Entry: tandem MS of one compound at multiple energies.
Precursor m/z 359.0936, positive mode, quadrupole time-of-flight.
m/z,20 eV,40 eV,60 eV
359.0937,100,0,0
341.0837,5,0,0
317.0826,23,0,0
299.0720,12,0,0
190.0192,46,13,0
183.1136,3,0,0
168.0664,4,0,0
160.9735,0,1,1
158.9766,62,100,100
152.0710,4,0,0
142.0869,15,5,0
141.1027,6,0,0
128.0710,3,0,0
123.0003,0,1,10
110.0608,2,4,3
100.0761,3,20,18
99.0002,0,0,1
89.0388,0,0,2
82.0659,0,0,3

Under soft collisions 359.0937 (C16H21Cl2N2O3+) leads; under hard collisions 158.9766 (C7H5Cl2+) leads.
Anyone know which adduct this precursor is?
[M+H]+
Key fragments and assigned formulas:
317.0826 C14H19Cl2N2O2+, 299.0720 C14H17Cl2N2O+, 190.0192 C8H10Cl2N+, 158.9766 C7H5Cl2+, 142.0869 C7H12NO2+, 123.0003 C7H4Cl+, 100.0761 C5H10NO+
Elemental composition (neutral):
C16H20Cl2N2O3
Connectivity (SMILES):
CC(=O)N1CCCC(O)(C(=O)N(C)Cc2c(Cl)cccc2Cl)C1
